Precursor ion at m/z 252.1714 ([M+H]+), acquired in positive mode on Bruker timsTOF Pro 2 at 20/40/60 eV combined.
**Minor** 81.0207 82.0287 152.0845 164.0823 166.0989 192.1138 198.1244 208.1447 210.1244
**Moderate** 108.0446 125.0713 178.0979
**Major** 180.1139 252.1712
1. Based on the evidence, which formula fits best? C13H21N3O2
2. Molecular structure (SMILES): CCC1CN(c2nc(C)nc(OC)c2C)CCO1
